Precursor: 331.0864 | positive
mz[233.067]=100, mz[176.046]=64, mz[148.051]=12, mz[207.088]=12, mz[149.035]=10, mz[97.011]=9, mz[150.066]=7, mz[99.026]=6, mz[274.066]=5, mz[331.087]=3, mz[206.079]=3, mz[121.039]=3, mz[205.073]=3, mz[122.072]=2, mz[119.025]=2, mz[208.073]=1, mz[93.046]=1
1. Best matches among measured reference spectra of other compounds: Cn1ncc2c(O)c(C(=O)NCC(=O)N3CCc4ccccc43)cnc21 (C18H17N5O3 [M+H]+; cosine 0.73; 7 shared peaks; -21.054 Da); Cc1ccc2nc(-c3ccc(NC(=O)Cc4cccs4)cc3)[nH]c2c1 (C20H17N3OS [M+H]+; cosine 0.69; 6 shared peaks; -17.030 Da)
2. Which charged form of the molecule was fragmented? [M+H]+
3. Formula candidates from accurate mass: C23H10N2O (-0.6 ppm), C9H13F3N4O6 (+1.2 ppm), C15H14N4O3S (+1.4 ppm), C9H16ClF5N2O3 (+6.6 ppm), C10H18ClF2N4O2P (-9.9 ppm); 84 CHNOPSFCl formulas within 10 ppm
4. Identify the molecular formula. C15H14N4O3S
5. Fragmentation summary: 233.067 C10H9N4O3+; 207.088 C9H11N4O2+; 176.046 C8H6N3O2+; 148.051 C7H6N3O+; 97.011 C5H5S+
6. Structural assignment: Cn1c(=O)c2cc(NC(=O)Cc3cccs3)cnc2n(C)c1=O
7. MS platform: Bruker timsTOF Pro 2
8. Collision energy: 40 eV
9. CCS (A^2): 179.6
